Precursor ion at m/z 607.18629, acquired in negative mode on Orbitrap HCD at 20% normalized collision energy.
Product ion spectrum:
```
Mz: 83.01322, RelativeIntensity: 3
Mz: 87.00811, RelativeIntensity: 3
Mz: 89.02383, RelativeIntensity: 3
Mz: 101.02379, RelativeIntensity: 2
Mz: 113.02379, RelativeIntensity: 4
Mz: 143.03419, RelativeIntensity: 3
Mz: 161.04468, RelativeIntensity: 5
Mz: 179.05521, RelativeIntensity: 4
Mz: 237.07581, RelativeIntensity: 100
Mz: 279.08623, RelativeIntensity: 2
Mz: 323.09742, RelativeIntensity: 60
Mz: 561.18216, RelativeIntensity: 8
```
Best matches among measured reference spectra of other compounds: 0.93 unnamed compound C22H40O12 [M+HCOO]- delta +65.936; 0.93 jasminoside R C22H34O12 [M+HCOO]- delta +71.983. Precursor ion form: [M+HCOO]-. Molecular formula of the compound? C24H34O15. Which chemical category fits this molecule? Phenylpropanoids and polyketides > Cinnamic acids and derivatives. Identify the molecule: Glomeratose A. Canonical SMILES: COc1cc(C=CC(=O)OC2C(O)C(CO)OC2(CO)OC2OC(CO)C(O)C(O)C2O)cc(OC)c1OC. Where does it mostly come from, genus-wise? Polygala.
